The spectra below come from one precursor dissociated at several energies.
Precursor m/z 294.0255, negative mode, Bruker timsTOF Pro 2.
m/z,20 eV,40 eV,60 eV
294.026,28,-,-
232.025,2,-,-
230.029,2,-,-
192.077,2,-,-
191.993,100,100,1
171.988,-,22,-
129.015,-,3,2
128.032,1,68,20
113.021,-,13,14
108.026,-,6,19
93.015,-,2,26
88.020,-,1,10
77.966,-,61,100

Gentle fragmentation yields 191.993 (C6H4F2NO2S-) as the main ion, while stronger fragmentation makes 77.966 (NO2S-) the main ion.
{"adduct": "[M-H]-", "fragments": "191.993 C6H4F2NO2S-; 171.988 C6H3FNO2S-; 113.021 C6H3F2-; 77.966 NO2S-", "formula": "C10H11F2NO5S", "smiles": "CC(O)(CNS(=O)(=O)c1cc(F)ccc1F)C(=O)O"}
